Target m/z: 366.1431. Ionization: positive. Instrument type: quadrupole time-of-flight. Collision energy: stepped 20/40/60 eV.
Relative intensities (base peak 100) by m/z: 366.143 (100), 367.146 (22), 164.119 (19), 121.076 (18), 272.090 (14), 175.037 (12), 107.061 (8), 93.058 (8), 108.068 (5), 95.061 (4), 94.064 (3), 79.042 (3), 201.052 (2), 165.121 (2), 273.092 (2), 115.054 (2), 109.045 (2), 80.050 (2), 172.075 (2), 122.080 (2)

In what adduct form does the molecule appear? [M+H]+. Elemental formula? C18H18F3N3O2. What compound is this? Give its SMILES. O=C(Cc1ccc(OC(F)(F)F)cc1)N1CCN(c2ccncc2)CC1.
